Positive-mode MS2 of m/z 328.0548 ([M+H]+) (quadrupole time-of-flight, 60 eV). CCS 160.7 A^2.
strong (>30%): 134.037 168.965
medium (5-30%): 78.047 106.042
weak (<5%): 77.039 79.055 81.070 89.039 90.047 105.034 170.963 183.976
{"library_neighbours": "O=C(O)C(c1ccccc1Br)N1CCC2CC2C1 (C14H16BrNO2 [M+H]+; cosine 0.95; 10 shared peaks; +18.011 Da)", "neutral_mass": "327.0470", "formula": "C14H18BrNO3", "groups": "carboxylic acid; secondary amine; benzene ring; aryl bromide", "smiles": "O=C(O)C(NCC1CCCOC1)c1ccccc1Br"}
